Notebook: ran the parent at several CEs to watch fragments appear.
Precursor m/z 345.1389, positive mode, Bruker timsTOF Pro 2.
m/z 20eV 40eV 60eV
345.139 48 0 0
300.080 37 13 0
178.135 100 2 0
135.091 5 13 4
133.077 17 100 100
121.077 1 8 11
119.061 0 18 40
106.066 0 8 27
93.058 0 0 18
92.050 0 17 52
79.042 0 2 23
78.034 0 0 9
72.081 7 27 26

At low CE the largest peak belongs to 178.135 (C10H16N3+); by high CE, 133.077 (C8H9N2+) is largest.
adduct: [M+H]+
fragments: 300.080 C15H14N3O2S+; 178.135 C10H16N3+; 135.091 C8H11N2+; 133.077 C8H9N2+; 121.077 C7H9N2+; 119.061 C7H7N2+; 106.066 C7H8N+; 93.058 C6H7N+
formula: C17H20N4O2S
smiles: CN(C)CCN(Cc1ccccn1)S(=O)(=O)c1cccc(C#N)c1
name: 3-cyano-N-[2-(dimethylamino)ethyl]-N-[(pyridin-2-yl)methyl]benzene-1-sulfonamide
